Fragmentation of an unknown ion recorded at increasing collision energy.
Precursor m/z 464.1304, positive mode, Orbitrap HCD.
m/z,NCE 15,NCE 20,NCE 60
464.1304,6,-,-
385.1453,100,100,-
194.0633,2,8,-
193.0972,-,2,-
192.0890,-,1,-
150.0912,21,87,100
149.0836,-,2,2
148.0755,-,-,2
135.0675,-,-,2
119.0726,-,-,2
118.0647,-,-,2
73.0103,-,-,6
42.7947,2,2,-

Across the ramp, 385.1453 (C20H23N3O3S+) is the base peak at the low end and 150.0912 (C9H12NO+) at the high end.
Ion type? [M+H]+. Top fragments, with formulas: 385.1453 C20H23N3O3S+, 150.0912 C9H12NO+. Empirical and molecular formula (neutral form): C21H25N3O5S2. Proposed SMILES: COc1ccc(N(C(C)C(=O)NN=Cc2ccc(OC3CSC3)cc2)S(C)(=O)=O)cc1.
